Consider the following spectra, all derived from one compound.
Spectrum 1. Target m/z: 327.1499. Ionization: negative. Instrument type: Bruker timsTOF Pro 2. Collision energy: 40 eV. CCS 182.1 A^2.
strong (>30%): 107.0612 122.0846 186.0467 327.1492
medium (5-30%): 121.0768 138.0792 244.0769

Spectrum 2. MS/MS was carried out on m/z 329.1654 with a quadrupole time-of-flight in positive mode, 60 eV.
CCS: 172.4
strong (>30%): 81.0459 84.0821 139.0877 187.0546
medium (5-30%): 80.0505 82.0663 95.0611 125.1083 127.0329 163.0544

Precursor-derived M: 328.1572 from 327.1499 as [M-H]-, 328.1581 from 329.1654 as [M+H]+.
Question: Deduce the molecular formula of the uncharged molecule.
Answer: C14H24N4O3S
Question: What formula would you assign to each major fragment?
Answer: from the [M+H]+ precursor, 187.0546 C7H11N2O2S+; 139.0877 C7H11N2O+; 84.0821 C5H10N+; 82.0663 C5H8N+; 81.0459 C4H5N2+
Question: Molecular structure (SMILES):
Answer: CC(=O)NC1CCCN(S(=O)(=O)c2cn[nH]c2C(C)(C)C)C1
